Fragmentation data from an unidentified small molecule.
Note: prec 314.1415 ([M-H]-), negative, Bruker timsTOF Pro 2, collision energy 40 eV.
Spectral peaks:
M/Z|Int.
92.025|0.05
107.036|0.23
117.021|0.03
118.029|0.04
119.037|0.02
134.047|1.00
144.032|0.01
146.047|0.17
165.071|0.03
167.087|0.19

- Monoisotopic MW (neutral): 315.1484
- Molecular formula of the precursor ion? C19H16N5-
- Fragment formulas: 167.087 C13H11-; 165.071 C13H9-; 146.047 C6H4N5-; 134.047 C5H4N5-; 118.029 C5H2N4-
- Composition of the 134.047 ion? C5H4N5-
- To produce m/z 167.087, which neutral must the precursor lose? C6H5N5
- Key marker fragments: 134.047 = deprotonated adenine
- Which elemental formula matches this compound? C19H17N5
- Compute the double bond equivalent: 14
- Which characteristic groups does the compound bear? aniline nitrogen; benzene ring; imidazole; pyrimidine
- Tentative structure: c1ccc(C(CNc2ncnc3nc[nH]c23)c2ccccc2)cc1
